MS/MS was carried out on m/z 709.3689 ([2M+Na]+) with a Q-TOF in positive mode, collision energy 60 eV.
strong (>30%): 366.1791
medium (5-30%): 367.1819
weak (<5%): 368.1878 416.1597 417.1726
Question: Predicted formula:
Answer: C19H25N3O3
